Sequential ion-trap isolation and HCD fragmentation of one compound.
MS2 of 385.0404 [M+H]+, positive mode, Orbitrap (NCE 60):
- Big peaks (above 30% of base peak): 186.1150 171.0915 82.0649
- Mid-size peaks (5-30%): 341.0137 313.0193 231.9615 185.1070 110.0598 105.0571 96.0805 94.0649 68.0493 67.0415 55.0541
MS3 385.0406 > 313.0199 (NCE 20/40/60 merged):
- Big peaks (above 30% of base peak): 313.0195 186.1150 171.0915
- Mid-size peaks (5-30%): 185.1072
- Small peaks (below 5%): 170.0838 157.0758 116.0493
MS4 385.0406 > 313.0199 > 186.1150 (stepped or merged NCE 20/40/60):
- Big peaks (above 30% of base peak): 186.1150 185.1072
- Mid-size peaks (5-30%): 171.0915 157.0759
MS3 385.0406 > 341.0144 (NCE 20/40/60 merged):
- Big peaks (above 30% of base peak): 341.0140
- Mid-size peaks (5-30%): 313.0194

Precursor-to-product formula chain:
C15H18IN2O2+ -(C3H4O2)-> C12H14IN2+ -(I)-> C12H14N2+
C15H18IN2O2+ -(C2H4O)-> C13H14IN2O+
formula: C15H17IN2O2
smiles: O=C1C(N2CCOCC2)=CCCN1c1ccc(I)cc1
